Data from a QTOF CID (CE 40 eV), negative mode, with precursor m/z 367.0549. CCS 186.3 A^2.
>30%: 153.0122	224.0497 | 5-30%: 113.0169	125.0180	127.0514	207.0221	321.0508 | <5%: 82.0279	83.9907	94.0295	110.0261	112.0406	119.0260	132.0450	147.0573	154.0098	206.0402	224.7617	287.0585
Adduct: [M+HCOO]-
Formula: C13H14N4O2S2
Groups: amide, thiazole
Smiles: O=C(NCc1cscn1)C1CC1C(=O)NCc1cscn1
Name: (1R,2R)-N1,N2-bis[(1,3-thiazol-4-yl)methyl]cyclopropane-1,2-dicarboxamide
